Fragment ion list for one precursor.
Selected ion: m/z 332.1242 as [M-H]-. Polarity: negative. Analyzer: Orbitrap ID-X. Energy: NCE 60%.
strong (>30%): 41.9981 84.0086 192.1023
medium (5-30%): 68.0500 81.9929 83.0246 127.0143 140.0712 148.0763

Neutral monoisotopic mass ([M-H]-): 332.1242 + 1.0073 = 333.1315 Da
5 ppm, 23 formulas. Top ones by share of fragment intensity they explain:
C10H20N7O4P +0.1 ppm, 100%
C11H20ClN7O3 -0.4 ppm, 100%
C16H19N3O5 -3.0 ppm, 100%
C14H18F3N3O3 +4.4 ppm, 100%
Rather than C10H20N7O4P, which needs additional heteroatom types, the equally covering C16H19N3O5 is selected (-3.0 ppm, RDBE 9).
Fragment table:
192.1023 C11H14NO2-, loss of C5H4N2O3
140.0712 C7H10NO2-, loss of C9H8N2O3
127.0143 C4H3N2O3-, loss of C12H15NO2
84.0086 C3H2NO2-, loss of C13H16N2O3
83.0246 C3H3N2O-, loss of C13H15NO4
68.0500 C4H6N-, loss of C12H12N2O5
41.9981 CNO-, loss of C15H18N2O4; cyanate
Observed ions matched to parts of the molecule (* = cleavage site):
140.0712 *NC(=O)C1CC2CCC1O2
127.0143 *N(*)C(=O)c1coc(=O)[nH]1
84.0086 *c1coc(=O)[nH]1
All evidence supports C16H19N3O5 with the connectivity O=C(NC1C2CN(C(=O)c3coc(=O)[nH]3)CC21)C1CC2CCC1O2.
